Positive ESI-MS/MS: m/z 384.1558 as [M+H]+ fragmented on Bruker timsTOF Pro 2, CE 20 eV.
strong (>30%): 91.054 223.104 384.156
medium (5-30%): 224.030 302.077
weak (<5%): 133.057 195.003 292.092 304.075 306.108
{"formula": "C18H23F2N3O2S", "smiles": "O=S(=O)(c1cnn(CC(F)F)c1)N(Cc1ccccc1)C1CCCCC1"}
